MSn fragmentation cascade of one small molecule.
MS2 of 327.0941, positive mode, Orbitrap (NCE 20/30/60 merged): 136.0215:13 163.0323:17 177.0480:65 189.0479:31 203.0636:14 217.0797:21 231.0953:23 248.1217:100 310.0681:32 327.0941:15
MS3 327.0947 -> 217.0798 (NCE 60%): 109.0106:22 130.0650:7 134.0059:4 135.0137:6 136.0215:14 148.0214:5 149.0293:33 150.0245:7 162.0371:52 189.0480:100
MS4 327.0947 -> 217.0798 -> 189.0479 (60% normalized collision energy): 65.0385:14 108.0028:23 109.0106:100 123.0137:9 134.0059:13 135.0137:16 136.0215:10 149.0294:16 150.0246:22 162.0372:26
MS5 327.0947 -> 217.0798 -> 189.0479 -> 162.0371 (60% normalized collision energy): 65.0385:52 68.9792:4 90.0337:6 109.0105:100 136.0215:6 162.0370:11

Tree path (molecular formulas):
C13H19N4O2S2+ -(CH6N2O2S)-> C12H13N2S+ -(C2H4)-> C10H9N2S+ -(CHN)-> C9H8NS+
adduct: [M+H]+
formula: C13H18N4O2S2
smiles: NS(=O)(=O)NCC1CCCN(c2nc3ccccc3s2)C1
